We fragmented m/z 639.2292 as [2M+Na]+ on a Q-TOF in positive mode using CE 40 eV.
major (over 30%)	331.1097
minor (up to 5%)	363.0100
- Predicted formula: C15H20N2O3S
